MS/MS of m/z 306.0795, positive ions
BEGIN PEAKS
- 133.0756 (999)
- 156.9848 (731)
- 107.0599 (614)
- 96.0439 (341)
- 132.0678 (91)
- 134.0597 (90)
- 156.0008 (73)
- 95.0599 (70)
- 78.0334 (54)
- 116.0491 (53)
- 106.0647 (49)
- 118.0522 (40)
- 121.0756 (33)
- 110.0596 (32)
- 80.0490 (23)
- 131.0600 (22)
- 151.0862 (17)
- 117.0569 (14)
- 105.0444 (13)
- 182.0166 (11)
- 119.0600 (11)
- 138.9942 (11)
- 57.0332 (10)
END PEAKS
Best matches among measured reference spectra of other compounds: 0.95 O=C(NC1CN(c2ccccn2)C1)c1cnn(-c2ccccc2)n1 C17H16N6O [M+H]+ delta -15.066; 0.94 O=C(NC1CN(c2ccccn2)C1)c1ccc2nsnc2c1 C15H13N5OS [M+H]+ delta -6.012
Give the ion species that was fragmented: [M+H]+
MONOISOTOPIC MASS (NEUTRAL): 305.0731
Candidate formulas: C10H13ClF5N3 (+1.3 ppm), C15H13ClFN3O (-2.9 ppm), C10H16ClN5O2S (+3.0 ppm); 28 CHNOPSFCl formulas within 5 ppm
Q: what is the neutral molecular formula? C15H13ClFN3O
Identify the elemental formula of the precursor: C15H14ClFN3O+
Formula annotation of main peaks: 156.9848 C7H3ClFO+, 133.0756 C8H9N2+, 107.0599 C6H7N2+
Identify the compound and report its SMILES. Clc1cc(F)ccc1C(=O)NC1CN(c2ccccn2)C1
MS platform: Orbitrap ID-X
Collision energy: 60% (normalized)
